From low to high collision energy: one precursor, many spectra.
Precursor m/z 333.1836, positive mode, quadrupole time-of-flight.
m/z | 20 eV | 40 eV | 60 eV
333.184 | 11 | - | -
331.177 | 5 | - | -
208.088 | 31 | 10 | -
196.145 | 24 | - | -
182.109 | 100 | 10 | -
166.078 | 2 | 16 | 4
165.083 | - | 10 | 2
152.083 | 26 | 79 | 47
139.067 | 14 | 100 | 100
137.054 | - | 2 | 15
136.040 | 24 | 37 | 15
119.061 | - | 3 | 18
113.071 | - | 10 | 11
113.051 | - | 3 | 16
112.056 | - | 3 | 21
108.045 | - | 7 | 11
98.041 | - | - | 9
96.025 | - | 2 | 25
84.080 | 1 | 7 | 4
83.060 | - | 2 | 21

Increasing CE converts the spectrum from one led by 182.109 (C9H13FN3+) to one led by 139.067 (C7H8FN2+).
1. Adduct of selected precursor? [M+H]+
2. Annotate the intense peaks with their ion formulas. 208.088 C10H11FN3O+, 182.109 C9H13FN3+, 166.078 C8H9FN3+, 152.083 C7H10N3O+, 139.067 C7H8FN2+, 119.061 C7H7N2+, 113.071 C5H9N2O+, 113.051 C5H6FN2+
3. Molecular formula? C16H21FN6O
4. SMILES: Cc1nn(C)c(C)c1NC(=O)N1CCN(c2ncccc2F)CC1
